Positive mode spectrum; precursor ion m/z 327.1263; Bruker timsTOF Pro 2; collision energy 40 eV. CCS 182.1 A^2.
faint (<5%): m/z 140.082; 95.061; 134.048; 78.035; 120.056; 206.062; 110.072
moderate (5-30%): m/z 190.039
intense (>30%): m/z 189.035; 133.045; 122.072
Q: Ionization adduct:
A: [M+H]+
Q: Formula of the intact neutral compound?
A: C17H15FN4O2
Q: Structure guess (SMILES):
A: O=C(NC1CCc2ncnn2C1)c1ccc(-c2ccccc2F)o1
